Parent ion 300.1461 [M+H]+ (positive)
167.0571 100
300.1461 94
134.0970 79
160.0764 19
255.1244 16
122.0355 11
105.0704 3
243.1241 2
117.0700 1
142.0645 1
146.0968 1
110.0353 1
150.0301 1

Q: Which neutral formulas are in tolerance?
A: C9H23Cl2N7 (-1.3 ppm), C15H17N5O2 (+2.0 ppm), C14H22ClN3O2 (-4.1 ppm), C12H21N5O2S (-9.3 ppm); 25 CHNOPSFCl formulas within 10 ppm
Q: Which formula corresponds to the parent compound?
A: C15H17N5O2
Q: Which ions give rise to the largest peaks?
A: 255.1244 C14H15N4O+, 167.0571 C6H7N4O2+, 160.0764 C10H10NO+, 134.0970 C9H12N+, 122.0355 C5H4N3O+
Q: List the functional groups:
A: amide, urea, benzene ring, pyrazole
Q: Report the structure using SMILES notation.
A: NC(=O)Cn1cc(NC(=O)N2CCc3ccccc3C2)cn1
Q: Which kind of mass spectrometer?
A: Bruker timsTOF Pro 2
Q: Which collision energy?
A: 20 eV
Q: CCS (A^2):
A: 178.8
